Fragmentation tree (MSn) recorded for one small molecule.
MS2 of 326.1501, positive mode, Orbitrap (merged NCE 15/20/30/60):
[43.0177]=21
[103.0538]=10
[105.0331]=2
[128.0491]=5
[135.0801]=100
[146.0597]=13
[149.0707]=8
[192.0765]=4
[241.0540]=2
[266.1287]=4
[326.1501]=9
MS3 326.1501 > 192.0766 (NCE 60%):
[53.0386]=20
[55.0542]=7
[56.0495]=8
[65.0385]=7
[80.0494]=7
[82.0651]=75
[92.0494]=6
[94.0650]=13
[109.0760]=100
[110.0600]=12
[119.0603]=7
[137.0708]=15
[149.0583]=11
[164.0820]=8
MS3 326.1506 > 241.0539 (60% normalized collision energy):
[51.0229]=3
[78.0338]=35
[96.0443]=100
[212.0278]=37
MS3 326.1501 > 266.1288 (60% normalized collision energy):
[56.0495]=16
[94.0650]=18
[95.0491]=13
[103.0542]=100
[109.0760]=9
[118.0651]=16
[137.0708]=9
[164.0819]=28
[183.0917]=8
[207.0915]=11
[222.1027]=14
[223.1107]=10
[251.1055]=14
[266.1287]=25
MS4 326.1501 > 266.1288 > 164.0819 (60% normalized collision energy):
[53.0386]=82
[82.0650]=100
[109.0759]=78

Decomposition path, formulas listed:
C18H20N3O3+ -(C9H10O)-> C9H10N3O2+
C18H20N3O3+ -(C2H4O2)-> C16H16N3O+ -(C8H6)-> C8H10N3O+
1. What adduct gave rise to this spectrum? [M+H]+
2. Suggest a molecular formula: C18H19N3O3
3. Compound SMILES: COC(C)(c1ccccc1)c1nc(-c2ccc(C)n(C)c2=O)no1
